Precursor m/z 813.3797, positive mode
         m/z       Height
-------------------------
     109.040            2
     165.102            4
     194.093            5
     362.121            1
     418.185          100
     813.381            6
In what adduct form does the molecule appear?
[2M+Na]+
Composition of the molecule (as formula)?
C21H25N5O3
Product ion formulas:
418.185 C21H25N5NaO3+; 194.093 C9H12N3O2+; 165.102 C9H13N2O+
What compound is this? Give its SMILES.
Cc1cc(C(=O)N2CCOCC2c2noc(-c3ccccc3)n2)nn1C(C)(C)C
Which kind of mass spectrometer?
Bruker timsTOF Pro 2
Collision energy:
20/40/60 eV combined
CCS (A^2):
285.4
